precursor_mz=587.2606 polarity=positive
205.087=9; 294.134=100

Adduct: [2M+H]+
Formula: C15H19NO5
Fragments: 294.134 C15H20NO5+; 205.087 C12H13O3+
Smiles: CC(NC(=O)c1cccc(OCC2CCCO2)c1)C(=O)O
Instrument: Bruker timsTOF Pro 2
Collision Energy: 20 eV
Ccs: 234.6
